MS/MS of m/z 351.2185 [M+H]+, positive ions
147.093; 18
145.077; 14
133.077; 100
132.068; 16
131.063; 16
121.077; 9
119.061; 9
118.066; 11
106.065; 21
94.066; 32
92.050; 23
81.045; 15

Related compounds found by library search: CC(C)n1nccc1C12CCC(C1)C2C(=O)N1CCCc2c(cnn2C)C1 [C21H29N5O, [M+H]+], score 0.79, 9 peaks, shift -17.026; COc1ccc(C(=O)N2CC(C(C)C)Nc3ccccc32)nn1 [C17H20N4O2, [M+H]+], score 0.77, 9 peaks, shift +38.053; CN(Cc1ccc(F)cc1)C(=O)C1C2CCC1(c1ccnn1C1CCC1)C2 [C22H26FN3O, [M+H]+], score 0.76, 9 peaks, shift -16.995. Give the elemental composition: C21H26N4O. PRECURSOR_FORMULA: C21H27N4O+. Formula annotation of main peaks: 147.093 C9H11N2+, 133.077 C8H9N2+, 106.065 C7H8N+, 94.066 C6H8N+, 92.050 C6H6N+. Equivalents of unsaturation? 11. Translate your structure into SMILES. CN(Cc1cccnc1)C(=O)C1C2CCC1(c1ccnn1C1CCC1)C2. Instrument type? Bruker timsTOF Pro 2. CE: 60 eV. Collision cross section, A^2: 182.3.
